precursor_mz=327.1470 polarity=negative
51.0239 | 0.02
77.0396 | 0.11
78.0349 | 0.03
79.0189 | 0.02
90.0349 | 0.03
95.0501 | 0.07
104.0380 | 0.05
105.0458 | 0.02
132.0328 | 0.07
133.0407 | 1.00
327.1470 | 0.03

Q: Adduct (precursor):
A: [M-H]-
Q: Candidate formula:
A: C17H20N4O3
Q: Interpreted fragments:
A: 133.0407 C7H5N2O-, 132.0328 C7H4N2O-, 95.0501 C6H7O-
Q: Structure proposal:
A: Cc1noc(C)c1CCC(=O)NCCn1cc(-c2ccco2)cn1
Q: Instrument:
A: Orbitrap ID-X, MSn scans merged into one pseudo-MS2
Q: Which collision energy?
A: NCE 20/30/40/60 merged
